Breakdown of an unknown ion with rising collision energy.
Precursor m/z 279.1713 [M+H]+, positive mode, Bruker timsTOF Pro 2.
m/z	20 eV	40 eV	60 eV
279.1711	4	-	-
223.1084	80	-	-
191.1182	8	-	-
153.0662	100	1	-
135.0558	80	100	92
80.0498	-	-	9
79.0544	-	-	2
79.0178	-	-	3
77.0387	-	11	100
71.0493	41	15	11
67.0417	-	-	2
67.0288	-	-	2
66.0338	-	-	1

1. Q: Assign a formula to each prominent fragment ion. 223.1084 C11H15N2O3+; 153.0662 C7H9N2O2+; 135.0558 C7H7N2O+; 71.0493 C4H7O+
2. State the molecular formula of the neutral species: C15H22N2O3
3. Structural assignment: CC(C)(C)n1nc(C(=O)OC2CCOC2)cc1C1CC1
4. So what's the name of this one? (3S)-oxolan-3-yl 1-tert-butyl-5-cyclopropyl-1H-pyrazole-3-carboxylate
